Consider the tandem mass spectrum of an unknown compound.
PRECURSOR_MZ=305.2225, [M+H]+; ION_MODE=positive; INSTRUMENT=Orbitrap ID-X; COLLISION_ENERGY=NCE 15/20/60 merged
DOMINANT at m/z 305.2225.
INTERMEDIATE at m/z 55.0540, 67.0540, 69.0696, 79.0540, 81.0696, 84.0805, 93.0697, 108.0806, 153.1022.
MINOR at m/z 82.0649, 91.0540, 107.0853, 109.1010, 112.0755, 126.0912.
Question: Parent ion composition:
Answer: C18H29N2O2+
Question: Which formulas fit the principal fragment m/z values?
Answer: 153.1022 C8H13N2O+; 108.0806 C7H10N+; 93.0697 C7H9+; 67.0540 C5H7+; 55.0540 C4H7+
Question: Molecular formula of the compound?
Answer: C18H28N2O2
Question: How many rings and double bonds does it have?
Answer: 6
Question: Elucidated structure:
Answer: c1ncc(C2CCN(C(=O)CCC3CCCCCC3)CC2)o1
